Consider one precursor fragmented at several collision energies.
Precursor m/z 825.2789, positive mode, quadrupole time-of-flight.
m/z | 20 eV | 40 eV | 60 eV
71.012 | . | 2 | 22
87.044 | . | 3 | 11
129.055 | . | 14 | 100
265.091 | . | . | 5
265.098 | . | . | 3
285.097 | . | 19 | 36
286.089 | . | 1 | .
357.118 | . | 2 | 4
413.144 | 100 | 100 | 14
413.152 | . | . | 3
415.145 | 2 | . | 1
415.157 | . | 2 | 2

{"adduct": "[2M+H]+", "fragments": "129.055 C6H9O3+; 87.044 C4H7O2+; 71.012 C3H3O2+", "formula": "C18H19F3N4O4", "smiles": "O=C(CC1OCCCO1)N1CCC(c2nc(-c3ccccn3)no2)(C(F)(F)F)C1"}
